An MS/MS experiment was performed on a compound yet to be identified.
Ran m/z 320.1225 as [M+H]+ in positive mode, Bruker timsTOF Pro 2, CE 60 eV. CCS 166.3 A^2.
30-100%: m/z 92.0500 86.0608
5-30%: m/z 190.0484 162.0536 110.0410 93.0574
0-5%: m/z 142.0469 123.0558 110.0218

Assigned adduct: [M+H]+. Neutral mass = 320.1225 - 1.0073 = 319.1152 Da.
48 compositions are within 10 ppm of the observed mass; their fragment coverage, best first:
C13H16F3N3O3 +2.7 ppm, 100%
C13H19F2N3O2S -4.3 ppm, 100%
C16H15F2N3O2 +6.2 ppm, 100%
Explained-intensity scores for C13H16F3N3O3 and C16H15F2N3O2 are indistinguishable; the molecular formula is C13H16F3N3O3 (+2.7 ppm, RDBE 6).
Diagnostic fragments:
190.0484 C8H7F3NO+, loss of C5H10N2O2
162.0536 C7H7F3N+, loss of C6H10N2O3
93.0574 C6H7N+, loss of C7H10F3N2O3
92.0500 C6H6N+, loss of C7H11F3N2O3
86.0608 C4H8NO+, loss of C9H9F3N2O2
Cleavage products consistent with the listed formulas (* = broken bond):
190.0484 *Cc1cccnc1OCC(F)(F)F
93.0574 *Cc1cccnc1*
92.0500 *Cc1cccnc1*
86.0608 *C1COCCN1
Matched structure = N-{[2-(2,2,2-trifluoroethoxy)pyridin-3-yl]methyl}morpholine-3-carboxamide, C13H16F3N3O3, O=C(NCc1cccnc1OCC(F)(F)F)C1COCCN1
